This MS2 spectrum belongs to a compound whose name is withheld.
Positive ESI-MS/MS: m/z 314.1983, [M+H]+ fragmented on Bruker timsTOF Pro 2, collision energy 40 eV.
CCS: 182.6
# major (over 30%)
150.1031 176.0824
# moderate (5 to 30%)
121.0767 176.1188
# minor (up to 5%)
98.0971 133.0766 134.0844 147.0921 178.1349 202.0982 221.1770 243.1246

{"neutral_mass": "313.1903", "precursor_ion": "C17H24N5O+", "fragments": "243.1246 C13H15N4O+; 202.0982 C11H12N3O+; 176.1188 C10H14N3+; 176.0824 C9H10N3O+; 150.1031 C8H12N3+; 134.0844 C8H10N2+; 121.0767 C7H9N2+", "formula": "C17H23N5O", "rdbe": "9", "groups": "amide; tertiary amine; pyridine; piperazine", "smiles": "CCN1CCN(c2cc(CNC(=O)c3ccc[nH]3)ccn2)CC1", "name": "N-{[2-(4-ethylpiperazin-1-yl)pyridin-4-yl]methyl}-1H-pyrrole-2-carboxamide"}
